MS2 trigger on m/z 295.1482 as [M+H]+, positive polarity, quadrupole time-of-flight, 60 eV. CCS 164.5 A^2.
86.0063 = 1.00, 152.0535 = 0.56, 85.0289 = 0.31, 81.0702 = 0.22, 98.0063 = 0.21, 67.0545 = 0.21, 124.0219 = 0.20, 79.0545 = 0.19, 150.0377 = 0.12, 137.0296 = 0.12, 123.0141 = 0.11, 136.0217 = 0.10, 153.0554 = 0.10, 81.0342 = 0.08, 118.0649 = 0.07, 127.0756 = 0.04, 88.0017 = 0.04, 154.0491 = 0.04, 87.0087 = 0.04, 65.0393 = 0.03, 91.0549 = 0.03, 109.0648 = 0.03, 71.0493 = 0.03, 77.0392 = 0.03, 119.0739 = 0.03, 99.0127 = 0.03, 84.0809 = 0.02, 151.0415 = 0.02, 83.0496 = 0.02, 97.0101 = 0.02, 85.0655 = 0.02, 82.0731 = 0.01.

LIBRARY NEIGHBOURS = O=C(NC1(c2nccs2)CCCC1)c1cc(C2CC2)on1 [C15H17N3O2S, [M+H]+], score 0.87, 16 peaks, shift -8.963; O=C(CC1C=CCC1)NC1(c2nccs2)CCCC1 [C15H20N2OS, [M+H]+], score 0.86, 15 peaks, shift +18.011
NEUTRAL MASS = 294.1402
CANDIDATE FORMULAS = C12H23FN2O3S (-1.4 ppm), C15H22N2O2S (+2.5 ppm), C7H18F4N6O2 (-6.2 ppm), C17H23ClO2 (+7.7 ppm); 24 CHNOPSFCl formulas within 10 ppm
FORMULA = C15H22N2O2S
FRAGMENTS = 152.0535 C8H10NS+; 124.0219 C6H6NS+; 98.0063 C4H4NS+; 86.0063 C3H4NS+; 85.0289 C4H5O2+; 81.0702 C6H9+; 79.0545 C6H7+; 67.0545 C5H7+
NAME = 3-(oxolan-2-yl)-N-[1-(1,3-thiazol-2-yl)cyclopentyl]propanamide
SMILES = O=C(CCC1CCCO1)NC1(c2nccs2)CCCC1
